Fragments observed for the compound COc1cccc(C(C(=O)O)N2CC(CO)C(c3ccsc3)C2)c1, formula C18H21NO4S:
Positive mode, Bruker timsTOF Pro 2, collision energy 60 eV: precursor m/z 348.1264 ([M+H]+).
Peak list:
Large (over 30%): 109.0653; 94.0420; 77.0394
Medium (5 to 30%): 97.0113; 79.0550; 137.0603; 91.0551; 123.0268; 121.0654
Small (up to 5%): 107.0499; 133.0528; 148.0764
